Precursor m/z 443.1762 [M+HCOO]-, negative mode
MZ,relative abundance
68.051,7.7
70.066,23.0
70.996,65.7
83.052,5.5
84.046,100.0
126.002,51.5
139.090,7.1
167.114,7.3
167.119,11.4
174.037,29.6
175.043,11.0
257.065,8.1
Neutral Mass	398.1776
Candidate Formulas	C21H23F5N2 (-0.4 ppm), C21H26N4O2S (+0.9 ppm), C20H28ClF5 (-5.0 ppm), C16H24F2N8S (-8.2 ppm), C10H23F5N8O3 (-8.4 ppm); 102 CHNOPSFCl formulas within 10 ppm
Formula	C21H26N4O2S
Fragments	174.037 C10H8NS-; 167.119 C9H15N2O-; 84.046 C4H6NO-; 70.066 C4H8N-; 68.051 C4H6N-
Smiles	Cc1nc(-c2ccccc2)sc1CNC(=O)N1CCCN(C(=O)C2CC2)CC1
Instrument	Bruker timsTOF Pro 2
Collision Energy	60 eV
Ccs	208.6
